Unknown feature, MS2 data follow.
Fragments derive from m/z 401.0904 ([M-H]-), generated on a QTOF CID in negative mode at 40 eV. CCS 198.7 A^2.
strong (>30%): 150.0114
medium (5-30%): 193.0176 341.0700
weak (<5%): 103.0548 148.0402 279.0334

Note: [M-H]- assumed; M = 401.0904 + 1.0073 = 402.0977 Da.
Mass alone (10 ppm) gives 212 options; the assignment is C20H19ClN2O5, error -1.4 ppm, RDBE 12.
Fragment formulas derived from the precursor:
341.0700 C18H14ClN2O3-, loss of acetic acid (C2H4O2)
193.0176 C9H6ClN2O-, loss of C11H12O4
150.0114 C8H5ClN-, loss of C12H13NO5
This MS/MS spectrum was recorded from COc1ccc(C(CC(=O)O)NC(=O)c2[nH]c3ccccc3c2Cl)cc1OC, which has the formula C20H19ClN2O5.
